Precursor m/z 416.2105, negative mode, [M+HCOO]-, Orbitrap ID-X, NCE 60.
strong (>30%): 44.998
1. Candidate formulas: C14H34ClN5O2S (+0.3 ppm), C20H26FN5O (+0.4 ppm), C12H30FN7O3S (+2.2 ppm), C19H30FNO5 (+4.0 ppm); 21 CHNOPSFCl formulas within 5 ppm
2. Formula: C20H26FN5O
3. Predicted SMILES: c1c(CNC(=O)NC2CCN3CCCCC23)c(C)nn1-c1ccc(F)cc1
4. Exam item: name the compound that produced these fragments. 3-{[1-(4-fluorophenyl)-3-methyl-1H-pyrazol-4-yl]methyl}-1-(octahydroindolizin-1-yl)urea
